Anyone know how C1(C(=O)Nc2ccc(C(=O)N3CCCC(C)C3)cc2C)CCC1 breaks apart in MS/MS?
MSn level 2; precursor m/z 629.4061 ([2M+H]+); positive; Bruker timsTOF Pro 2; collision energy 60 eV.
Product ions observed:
peak(126.0921, 7) "C7H12NO+"
peak(134.0609, 12) "C8H8NO+"
peak(216.1031, 35) "C13H14NO2+"
peak(287.1772, 4) "C17H23N2O2+"
peak(315.2083, 100) "C19H27N2O2+"
